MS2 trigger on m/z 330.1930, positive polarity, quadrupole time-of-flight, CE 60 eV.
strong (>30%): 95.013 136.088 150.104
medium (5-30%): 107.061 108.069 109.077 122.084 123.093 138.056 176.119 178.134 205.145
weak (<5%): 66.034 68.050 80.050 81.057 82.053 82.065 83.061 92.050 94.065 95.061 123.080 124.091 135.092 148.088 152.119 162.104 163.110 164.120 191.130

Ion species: [M+H]+. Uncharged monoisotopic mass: 329.1852. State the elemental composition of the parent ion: C17H24N5O2+. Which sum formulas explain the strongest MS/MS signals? 150.104 C8H12N3+; 138.056 C7H8NO2+; 136.088 C7H10N3+; 123.093 C7H11N2+; 109.077 C6H9N2+; 108.069 C6H8N2+; 107.061 C6H7N2+; 95.013 C5H3O2+. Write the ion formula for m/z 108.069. C6H8N2+. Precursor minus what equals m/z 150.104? C9H12N2O2. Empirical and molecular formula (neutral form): C17H23N5O2. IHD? 9. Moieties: amide, tertiary amine, aniline nitrogen, piperazine, furan, pyrimidine. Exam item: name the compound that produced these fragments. N-{2-[4-(2,6-dimethylpyrimidin-4-yl)piperazin-1-yl]ethyl}furan-2-carboxamide. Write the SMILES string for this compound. Cc1cc(N2CCN(CCNC(=O)c3ccco3)CC2)nc(C)n1.
